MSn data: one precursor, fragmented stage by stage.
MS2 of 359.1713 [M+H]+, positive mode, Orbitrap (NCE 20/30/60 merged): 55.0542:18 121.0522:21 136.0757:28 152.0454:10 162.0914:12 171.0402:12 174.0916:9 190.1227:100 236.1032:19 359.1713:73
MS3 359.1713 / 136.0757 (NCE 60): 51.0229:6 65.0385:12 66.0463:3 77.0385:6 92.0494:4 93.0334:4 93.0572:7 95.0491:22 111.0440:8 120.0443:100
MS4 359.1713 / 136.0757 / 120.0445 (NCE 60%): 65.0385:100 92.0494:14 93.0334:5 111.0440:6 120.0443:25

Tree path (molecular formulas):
C18H23N4O4+, minus C10H13N3O3 gives C8H10NO+, minus CH4 gives C7H6NO+
Give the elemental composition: C18H22N4O4
Tentative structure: COc1ccccc1N1CCC(NC(=O)c2cn(C)c(=O)[nH]c2=O)CC1
